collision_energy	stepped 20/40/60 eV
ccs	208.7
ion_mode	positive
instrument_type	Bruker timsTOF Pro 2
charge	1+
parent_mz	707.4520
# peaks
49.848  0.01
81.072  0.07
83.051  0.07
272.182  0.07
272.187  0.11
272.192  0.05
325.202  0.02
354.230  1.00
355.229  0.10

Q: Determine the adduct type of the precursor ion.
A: [2M+H]+
Q: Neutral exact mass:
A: 353.2216
Q: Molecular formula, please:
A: C20H27N5O
Q: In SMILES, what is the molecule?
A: CC(C)C1N(c2cnc(C#N)cn2)CC12CCN(C(=O)C1CC1C)CC2
